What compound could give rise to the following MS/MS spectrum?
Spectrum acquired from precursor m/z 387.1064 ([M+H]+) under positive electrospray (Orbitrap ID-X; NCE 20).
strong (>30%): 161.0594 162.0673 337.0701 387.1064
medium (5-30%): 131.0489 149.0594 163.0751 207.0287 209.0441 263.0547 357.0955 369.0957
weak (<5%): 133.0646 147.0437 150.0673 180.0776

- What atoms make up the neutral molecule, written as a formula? C20H18O8
- What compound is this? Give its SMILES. COc1cc(C2Oc3c(OC)cc4ccc(=O)oc4c3OC2CO)ccc1O
- What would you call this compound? Cleomiscosin A
